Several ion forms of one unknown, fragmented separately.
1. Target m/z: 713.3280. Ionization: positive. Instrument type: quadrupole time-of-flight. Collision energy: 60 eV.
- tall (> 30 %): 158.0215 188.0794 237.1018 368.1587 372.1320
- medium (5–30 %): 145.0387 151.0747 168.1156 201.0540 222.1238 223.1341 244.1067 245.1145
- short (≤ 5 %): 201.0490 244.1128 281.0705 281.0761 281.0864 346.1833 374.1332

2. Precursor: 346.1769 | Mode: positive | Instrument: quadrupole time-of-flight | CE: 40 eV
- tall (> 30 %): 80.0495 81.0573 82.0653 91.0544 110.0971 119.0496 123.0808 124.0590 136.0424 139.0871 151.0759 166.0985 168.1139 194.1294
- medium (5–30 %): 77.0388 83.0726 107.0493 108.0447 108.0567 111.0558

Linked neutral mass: 345.1694 from 713.3280 as [2M+Na]+, 345.1696 from 346.1769 as [M+H]+
Question: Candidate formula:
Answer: C18H23N3O4
Question: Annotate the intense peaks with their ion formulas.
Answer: from the [2M+Na]+ precursor, 368.1587 C18H23N3NaO4+; 244.1067 C11H15N3NaO2+; 201.0540 C12H9O3+; 188.0794 C8H11N3NaO+; 151.0747 C9H11O2+
Question: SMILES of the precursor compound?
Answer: C1CCC(c2nc(C)no2)CN1C(=O)C(C)Oc1ccc(OC)cc1
